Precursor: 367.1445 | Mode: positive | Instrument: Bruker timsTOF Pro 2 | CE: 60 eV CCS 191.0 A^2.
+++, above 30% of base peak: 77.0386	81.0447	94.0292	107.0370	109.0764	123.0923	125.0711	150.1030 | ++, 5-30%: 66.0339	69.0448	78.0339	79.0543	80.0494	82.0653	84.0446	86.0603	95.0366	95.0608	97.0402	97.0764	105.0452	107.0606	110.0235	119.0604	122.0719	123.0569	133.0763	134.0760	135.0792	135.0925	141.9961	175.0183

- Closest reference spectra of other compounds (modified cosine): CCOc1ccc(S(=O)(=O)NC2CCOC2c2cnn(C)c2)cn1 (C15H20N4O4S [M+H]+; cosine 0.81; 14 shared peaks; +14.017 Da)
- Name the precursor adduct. [M+H]+
- Formula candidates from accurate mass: C16H22N4O4S (+2.9 ppm), C13H26ClF3N2O2S (+4.5 ppm), C19H18F4N2O (+4.6 ppm), C15H25Cl2FN4O (-4.7 ppm), C14H27F4O2PS (-9.1 ppm); 96 CHNOPSFCl formulas within 10 ppm
- Candidate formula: C16H22N4O4S
- Fragment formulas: 125.0711 C6H9N2O+; 109.0764 C6H9N2+; 94.0292 C5H4NO+
- What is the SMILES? CCOc1ccc(S(=O)(=O)NC2CCOC2c2cnn(CC)c2)cn1
